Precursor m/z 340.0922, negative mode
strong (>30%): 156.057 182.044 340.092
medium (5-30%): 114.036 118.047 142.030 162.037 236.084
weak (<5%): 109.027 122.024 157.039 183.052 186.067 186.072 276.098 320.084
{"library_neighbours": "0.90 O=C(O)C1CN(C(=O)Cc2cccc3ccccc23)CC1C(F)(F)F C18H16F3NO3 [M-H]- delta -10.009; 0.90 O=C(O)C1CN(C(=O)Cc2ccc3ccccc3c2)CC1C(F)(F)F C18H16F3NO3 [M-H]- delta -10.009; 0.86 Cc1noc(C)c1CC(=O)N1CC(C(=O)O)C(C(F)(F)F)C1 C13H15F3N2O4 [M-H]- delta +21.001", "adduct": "[M-H]-", "formula": "C15H14F3N3O3", "fragments": "320.084 C15H12F2N3O3-; 186.067 C10H8N3O-; 182.044 C6H7F3NO2-; 162.037 C6H6F2NO2-; 156.057 C9H6N3-; 142.030 C9H4NO-; 122.024 C6H4NO2-; 118.047 C5H6F2N-", "neutral_losses": "FH (hydrogen fluoride) to 320.084", "groups": "carboxylic acid, amide, pyridine, pyrrolidine, imidazole, trifluoromethyl", "smiles": "O=C(O)C1CN(C(=O)Cc2cn3ccccc3n2)CC1C(F)(F)F", "instrument": "Bruker timsTOF Pro 2", "collision_energy": "stepped 20/40/60 eV", "ccs": "170.2"}
